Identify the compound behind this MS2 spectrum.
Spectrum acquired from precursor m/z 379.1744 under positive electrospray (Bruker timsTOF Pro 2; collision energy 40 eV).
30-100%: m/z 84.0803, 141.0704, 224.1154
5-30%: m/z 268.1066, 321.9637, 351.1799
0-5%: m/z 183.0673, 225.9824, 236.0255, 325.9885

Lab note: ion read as [M+Na]+, so M = 379.1744 - 22.9892 = 356.1852 Da.
Tolerance 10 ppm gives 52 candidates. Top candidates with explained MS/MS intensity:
C19H24N4O3 +1.0 ppm, 95%
C12H24N10OS -1.0 ppm, 95%
C13H25N8O2P +3.8 ppm, 95%
C12H21FN10O2 +5.3 ppm, 95%
Tie-break: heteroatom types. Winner C19H24N4O3 (+1.0 ppm, RDBE 10); runner-up C12H24N10OS needs more element kinds.
The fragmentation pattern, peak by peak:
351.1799 C18H24N4NaO2+, loss of carbon monoxide (CO)
224.1154 C12H15N3Na+, loss of C7H9NO3
84.0803 C5H10N+, loss of C14H14N3NaO3; tetrahydropyridinium (piperidine type)
Fragment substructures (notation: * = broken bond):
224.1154 *c1nc(C)n(-c2ccccc2C(C)C)n1
84.0803 *C1CCCCN1*
Match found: C19H24N4O3 / Cc1nc(C(=O)N2CCCCC2C(=O)O)nn1-c1ccccc1C(C)C
